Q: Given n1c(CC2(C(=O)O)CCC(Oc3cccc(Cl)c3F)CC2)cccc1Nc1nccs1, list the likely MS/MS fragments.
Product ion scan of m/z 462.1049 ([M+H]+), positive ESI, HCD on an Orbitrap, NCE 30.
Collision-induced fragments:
444.0940 | 100% = C22H20ClFN3O2S+; 270.1060 | 96% = C15H16N3S+; 416.0991 | 75% = C21H20ClFN3OS+; 462.1042 | 19% = C22H22ClFN3O3S+; 298.1009 | 13% = C16H16N3OS+; 191.0511 | 11%; 316.1114 | 8% = C16H18N3O2S+; 192.0589 | 8% = C9H10N3S+
